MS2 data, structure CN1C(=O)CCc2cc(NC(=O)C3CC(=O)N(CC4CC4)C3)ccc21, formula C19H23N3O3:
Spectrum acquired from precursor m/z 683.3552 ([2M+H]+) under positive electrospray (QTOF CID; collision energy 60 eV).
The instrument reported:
high at m/z 84.081 [C5H10N+]	177.104 [C10H13N2O+]	259.110 [C14H15N2O3+]	271.108 [C15H15N2O3+]	288.135 [C15H18N3O3+].
mid at m/z 84.045 [C4H6NO+]	289.134	300.135 [C16H18N3O3+]	342.183 [C19H24N3O3+].
CCS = 265.6
